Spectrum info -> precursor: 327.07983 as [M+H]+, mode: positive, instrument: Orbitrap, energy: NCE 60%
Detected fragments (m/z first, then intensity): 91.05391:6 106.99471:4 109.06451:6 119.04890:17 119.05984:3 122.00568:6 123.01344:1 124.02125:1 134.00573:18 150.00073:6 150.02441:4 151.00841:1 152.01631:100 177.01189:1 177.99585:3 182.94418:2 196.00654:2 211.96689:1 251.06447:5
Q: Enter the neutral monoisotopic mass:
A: 326.0725
Q: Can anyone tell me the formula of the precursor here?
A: C17H15N2O3S+
Q: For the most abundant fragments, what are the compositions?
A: 251.06447 C15H11N2S+; 177.99585 C8H4NO2S+; 152.01631 C7H6NOS+; 150.02441 C7H6N2S+; 150.00073 C7H4NOS+; 134.00573 C7H4NS+; 119.04890 C8H7O+; 91.05391 C7H7+
Q: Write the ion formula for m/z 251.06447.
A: C15H11N2S+
Q: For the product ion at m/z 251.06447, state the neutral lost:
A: C2H4O3
Q: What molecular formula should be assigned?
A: C17H14N2O3S
Q: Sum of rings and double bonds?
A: 12
Q: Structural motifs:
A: ester, amide, methoxy, benzene ring, pyridine, thiophene
Q: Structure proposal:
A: COC(=O)c1sc2ncccc2c1NC(=O)c1cccc(C)c1
Q: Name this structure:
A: METHYL 3-(3-METHYLBENZAMIDO)THIENO[2,3-B]PYRIDINE-2-CARBOXYLATE
